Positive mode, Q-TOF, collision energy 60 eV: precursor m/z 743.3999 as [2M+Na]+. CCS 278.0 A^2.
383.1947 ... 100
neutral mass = 360.2049
formula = C20H28N2O4
